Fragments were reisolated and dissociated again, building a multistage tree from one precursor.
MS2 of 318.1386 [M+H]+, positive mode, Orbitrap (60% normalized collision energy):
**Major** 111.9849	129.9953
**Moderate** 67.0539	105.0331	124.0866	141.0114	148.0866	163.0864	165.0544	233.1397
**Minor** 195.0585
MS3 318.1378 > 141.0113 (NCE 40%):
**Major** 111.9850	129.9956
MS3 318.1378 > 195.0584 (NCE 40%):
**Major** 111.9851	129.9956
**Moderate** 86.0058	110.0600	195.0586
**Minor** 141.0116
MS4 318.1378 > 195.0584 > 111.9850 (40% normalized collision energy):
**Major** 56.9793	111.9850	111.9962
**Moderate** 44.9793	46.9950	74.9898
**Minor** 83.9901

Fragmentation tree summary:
C15H20N5OS+ -(C10H15N3)-> C5H5N2OS+
C15H20N5OS+ -(C6H9N3)-> C9H11N2OS+ -(C5H9N)-> C4H2NOS+
{"formula": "C15H19N5OS", "smiles": "Cc1cnc(N(C)C2CCCN(C(=O)c3cscn3)C2)nc1"}
